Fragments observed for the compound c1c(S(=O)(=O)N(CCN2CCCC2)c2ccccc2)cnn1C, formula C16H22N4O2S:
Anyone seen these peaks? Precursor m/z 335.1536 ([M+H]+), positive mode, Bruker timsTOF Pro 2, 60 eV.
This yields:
m/z 84.0811: 100 "C5H10N+"
m/z 91.0546: 5 "C7H7+"
m/z 98.0968: 7 "C6H12N+"
m/z 129.0127: 5 "C4H5N2OS+"
